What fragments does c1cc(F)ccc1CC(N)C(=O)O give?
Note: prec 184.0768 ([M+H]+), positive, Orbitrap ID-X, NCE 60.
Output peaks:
ABUNDANT (>30%): m/z 91.0545 [C7H7+]	118.0655 [C8H8N+]	121.0452 [C8H6F+]
LESS ABUNDANT (5-30%): m/z 75.0231 [C6H3+]	95.0494	97.0451 [C6H6F+]	101.0389 [C8H5+]	109.0451 [C7H6F+]	117.0577 [C8H7N+]	119.0496 [C8H7O+]	138.0719 [C8H9FN+]
